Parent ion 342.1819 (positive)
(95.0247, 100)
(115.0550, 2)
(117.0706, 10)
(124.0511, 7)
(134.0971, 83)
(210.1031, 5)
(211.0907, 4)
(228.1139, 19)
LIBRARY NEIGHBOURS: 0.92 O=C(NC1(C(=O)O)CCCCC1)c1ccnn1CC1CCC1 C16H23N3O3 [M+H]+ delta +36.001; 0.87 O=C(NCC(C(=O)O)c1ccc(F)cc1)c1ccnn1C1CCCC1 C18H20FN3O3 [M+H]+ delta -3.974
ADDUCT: [M+H]+
FORMULA: C19H23N3O3
GROUPS: carboxylic acid; amide; benzene ring; pyrazole
SMILES: CC(CNC(=O)c1ccnn1C1CCCC1)(C(=O)O)c1ccccc1
NAME: 3-[(1-cyclopentyl-1H-pyrazol-5-yl)formamido]-2-methyl-2-phenylpropanoic acid
INSTRUMENT: Bruker timsTOF Pro 2
COLLISION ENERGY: 40 eV
CCS: 181.3
